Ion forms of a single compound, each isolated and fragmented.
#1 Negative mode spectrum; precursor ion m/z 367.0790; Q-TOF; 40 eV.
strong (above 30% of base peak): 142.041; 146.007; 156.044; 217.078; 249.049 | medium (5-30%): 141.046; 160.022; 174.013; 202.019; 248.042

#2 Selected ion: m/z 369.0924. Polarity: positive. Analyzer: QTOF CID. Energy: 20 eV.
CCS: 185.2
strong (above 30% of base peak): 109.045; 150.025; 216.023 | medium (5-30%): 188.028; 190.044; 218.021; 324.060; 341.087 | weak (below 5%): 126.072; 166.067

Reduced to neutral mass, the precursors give 368.0863 from 367.0790 as [M-H]-, 368.0851 from 369.0924 as [M+H]+.
FORMULA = C17H13FN6OS
FRAGMENTS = from the [M-H]- precursor, 202.019 C8H4N5S-; 160.022 C9H6NS-
SMILES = O=C(CSc1nc2ccccc2c2nnnn12)NCc1ccccc1F
